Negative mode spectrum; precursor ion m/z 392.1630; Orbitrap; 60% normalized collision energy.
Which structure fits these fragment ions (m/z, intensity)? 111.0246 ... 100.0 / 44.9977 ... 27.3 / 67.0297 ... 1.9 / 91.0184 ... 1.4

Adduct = [M+HCOO]-
Neutral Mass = 347.1645
Formula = C18H22FN3O3
Groups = amide; alcohol; benzene ring; imidazole; aryl fluoride
Smiles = c1cn(CC2CC(O)C(NC(=O)CCOc3ccccc3F)C2)cn1
Name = rac-3-(2-fluorophenoxy)-N-[(1R,2R)-2-hydroxy-4-[(1H-imidazol-1-yl)methyl]cyclopentyl]propanamide
